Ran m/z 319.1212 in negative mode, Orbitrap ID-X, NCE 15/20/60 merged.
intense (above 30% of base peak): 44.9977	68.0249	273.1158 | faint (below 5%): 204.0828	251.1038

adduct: [M+HCOO]-
formula: C14H15FN4O
smiles: Cc1cc(C(=O)NC2CC(n3cncn3)C2)ccc1F
